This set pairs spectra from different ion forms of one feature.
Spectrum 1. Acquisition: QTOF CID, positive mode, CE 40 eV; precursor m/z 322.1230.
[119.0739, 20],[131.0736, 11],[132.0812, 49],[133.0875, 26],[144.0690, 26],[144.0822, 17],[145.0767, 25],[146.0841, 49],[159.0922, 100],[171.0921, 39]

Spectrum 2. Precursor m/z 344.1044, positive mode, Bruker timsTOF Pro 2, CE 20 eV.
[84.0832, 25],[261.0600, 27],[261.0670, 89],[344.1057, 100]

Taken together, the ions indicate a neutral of 321.1157 from 322.1230 as [M+H]+, 321.1152 from 344.1044 as [M+Na]+.
{"formula": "C15H19N3O3S", "fragments": "from the [M+Na]+ precursor, 261.0670 C11H14N2NaO2S+", "smiles": "c1(C)cc(CNc2cccc3c2CCN(S(C)(=O)=O)C3)no1"}
